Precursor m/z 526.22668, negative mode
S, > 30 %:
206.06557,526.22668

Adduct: [M-H]-
Neutral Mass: 527.2326
Candidate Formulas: C23H36ClFN7O2P (-0.2 ppm), C22H39F6NO2S2 (+2.5 ppm), C20H37N3O13 (+2.5 ppm); 143 CHNOPSFCl formulas within 5 ppm
Formula: C20H37N3O13
Class: Carbohydrates and carbohydrate conjugates
Smiles: CNC1CC(N)C(O)C(OC2OC(CO)C(O)C3OC4(OC(C(N)CO)C(O)C(O)C4O)OC23)C1O
Name: hygromycin b
Main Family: Streptomycetaceae
Instrument: Orbitrap ID-X
Collision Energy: NCE 20
